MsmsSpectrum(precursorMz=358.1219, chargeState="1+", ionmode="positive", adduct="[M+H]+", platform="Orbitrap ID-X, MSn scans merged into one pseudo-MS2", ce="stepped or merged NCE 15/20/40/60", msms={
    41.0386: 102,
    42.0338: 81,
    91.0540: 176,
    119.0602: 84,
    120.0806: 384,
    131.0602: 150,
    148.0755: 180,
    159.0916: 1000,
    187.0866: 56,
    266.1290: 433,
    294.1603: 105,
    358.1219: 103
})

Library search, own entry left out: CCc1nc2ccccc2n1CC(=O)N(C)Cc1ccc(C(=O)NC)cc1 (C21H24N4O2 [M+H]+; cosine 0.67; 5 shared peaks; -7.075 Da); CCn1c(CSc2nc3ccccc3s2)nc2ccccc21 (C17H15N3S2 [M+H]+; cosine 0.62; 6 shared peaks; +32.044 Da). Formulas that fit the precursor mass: C18H19N3O3S (-0.2 ppm), C17H21ClFNO4 (+0.9 ppm), C15H17F2N3O5 (+2.8 ppm); 43 CHNOPSFCl formulas within 5 ppm. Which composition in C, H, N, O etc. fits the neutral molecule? C18H19N3O3S. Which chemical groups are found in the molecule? amide, aniline nitrogen, sulfonamide, benzene ring. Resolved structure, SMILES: CN(C(=O)CN1c2ccccc2N(C2CC2)S1(=O)=O)c1ccccc1. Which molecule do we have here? 2-(3-cyclopropyl-2,2-dioxo-1,3-dihydro-2lambda6,1,3-benzothiadiazol-1-yl)-N-methyl-N-phenylacetamide.
